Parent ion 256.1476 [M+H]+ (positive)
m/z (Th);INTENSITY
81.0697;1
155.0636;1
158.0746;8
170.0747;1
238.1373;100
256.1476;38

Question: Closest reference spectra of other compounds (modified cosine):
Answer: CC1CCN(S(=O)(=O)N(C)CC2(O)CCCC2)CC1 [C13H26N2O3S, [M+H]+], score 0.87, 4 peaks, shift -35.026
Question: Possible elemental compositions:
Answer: C11H23ClFNO2 (+0.7 ppm), C12H21N3OS (-0.8 ppm), C10H23FNO3P (+1.4 ppm), C9H19F2N3O3 (+3.4 ppm)
Question: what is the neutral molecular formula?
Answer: C12H21N3OS
Question: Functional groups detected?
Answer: alcohol
Question: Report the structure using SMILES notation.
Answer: CC(C)(C)c1nsc(NCC2(O)CCCC2)n1
Question: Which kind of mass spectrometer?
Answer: Orbitrap ID-X
Question: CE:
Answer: NCE 20
